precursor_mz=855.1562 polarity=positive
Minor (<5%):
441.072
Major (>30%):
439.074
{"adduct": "[2M+Na]+", "neutral_mass": "416.0831", "formula": "C23H16N2O4S", "instrument": "Bruker timsTOF Pro 2", "collision_energy": "20 eV", "ccs": "276.6"}
